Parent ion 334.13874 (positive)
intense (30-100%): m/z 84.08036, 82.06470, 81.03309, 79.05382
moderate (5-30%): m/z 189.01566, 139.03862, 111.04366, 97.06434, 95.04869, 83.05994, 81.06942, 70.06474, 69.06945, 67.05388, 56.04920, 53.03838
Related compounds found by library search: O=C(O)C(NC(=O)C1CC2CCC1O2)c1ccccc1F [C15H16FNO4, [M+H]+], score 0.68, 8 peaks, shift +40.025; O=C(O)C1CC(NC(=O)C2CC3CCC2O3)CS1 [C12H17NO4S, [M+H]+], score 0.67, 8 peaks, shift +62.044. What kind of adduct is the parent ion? [M+H]+. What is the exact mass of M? 333.1325. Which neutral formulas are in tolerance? C9H22ClF2N7S (+0.2 ppm), C16H19N3O5 (-3.0 ppm), C16H25ClFNOS (-4.4 ppm), C20H19N3S (+4.5 ppm); 24 CHNOPSFCl formulas within 5 ppm. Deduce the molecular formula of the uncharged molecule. C16H19N3O5. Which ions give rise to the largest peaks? 97.06434 C6H9O+, 95.04869 C6H7O+, 84.08036 C5H10N+, 82.06470 C5H8N+, 81.03309 C5H5O+, 79.05382 C6H7+, 67.05388 C5H7+, 53.03838 C4H5+. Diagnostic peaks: 84.08036 = tetrahydropyridinium (piperidine type), 70.06474 = pyrrolinium (proline/pyrrolidine immonium). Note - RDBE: 9. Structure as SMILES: O=C(NC1C2CN(C(=O)c3coc(=O)[nH]3)CC21)C1CC2CCC1O2. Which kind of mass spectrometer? Orbitrap ID-X. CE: NCE 60%.
